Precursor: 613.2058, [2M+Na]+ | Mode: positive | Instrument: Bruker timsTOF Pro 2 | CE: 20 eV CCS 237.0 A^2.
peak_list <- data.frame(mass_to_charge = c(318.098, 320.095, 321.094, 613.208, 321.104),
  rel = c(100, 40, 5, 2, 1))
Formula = C14H18ClN3O2
